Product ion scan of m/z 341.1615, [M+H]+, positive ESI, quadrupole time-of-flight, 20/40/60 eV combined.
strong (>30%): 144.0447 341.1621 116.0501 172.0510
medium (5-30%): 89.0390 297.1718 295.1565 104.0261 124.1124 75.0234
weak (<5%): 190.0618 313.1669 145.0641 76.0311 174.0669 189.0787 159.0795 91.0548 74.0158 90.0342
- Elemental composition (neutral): C18H20N4O3
- Which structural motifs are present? carboxylic acid; amide; benzene ring; pyrrolidine
- SMILES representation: O=C(O)C1CC2CCCCC2N1C(=O)c1ccc(-n2ccnn2)cc1
